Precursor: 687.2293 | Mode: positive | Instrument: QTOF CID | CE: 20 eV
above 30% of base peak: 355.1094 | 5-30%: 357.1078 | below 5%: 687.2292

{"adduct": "[2M+Na]+", "formula": "C17H20N2O3S"}
